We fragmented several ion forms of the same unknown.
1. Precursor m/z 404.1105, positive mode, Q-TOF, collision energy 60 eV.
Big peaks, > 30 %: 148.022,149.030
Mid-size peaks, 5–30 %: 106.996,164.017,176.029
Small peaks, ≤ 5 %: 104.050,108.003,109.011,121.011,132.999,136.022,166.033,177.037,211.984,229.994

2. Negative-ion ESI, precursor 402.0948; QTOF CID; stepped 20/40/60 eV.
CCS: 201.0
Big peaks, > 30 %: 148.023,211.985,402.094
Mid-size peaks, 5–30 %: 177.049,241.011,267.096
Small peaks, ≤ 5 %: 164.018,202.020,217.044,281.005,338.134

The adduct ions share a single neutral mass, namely 403.1032 from 404.1105 as [M+H]+; 403.1021 from 402.0948 as [M-H]-.
What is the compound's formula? C19H21N3O3S2
Annotated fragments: from the [M-H]- precursor, 281.005 C11H9N2O3S2-, 241.011 C9H9N2O2S2-, 211.985 C8H6NO2S2-, 148.023 C8H6NS-
Can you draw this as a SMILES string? Cc1ccc(C)c(NC(=O)CN(C)S(=O)(=O)c2ccc3nc(C)sc3c2)c1
